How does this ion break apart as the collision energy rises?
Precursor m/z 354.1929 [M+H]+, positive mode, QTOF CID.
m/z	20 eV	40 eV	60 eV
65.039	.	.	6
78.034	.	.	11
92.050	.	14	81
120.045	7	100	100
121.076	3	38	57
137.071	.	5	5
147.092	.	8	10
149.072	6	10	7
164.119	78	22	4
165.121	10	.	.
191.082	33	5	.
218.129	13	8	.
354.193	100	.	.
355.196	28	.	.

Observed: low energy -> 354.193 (C19H24N5O2+) base peak; high energy -> 120.045 (C7H6NO+) base peak.
- Which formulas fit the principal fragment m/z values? 218.129 C12H16N3O+, 191.082 C10H11N2O2+, 164.119 C9H14N3+, 149.072 C8H9N2O+, 147.092 C9H11N2+, 121.076 C7H9N2+, 120.045 C7H6NO+, 92.050 C6H6N+
- Formula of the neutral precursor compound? C19H23N5O2
- Structure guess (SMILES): Cc1ccc(C(=O)NCCC(=O)N2CCN(c3ccccn3)CC2)cn1
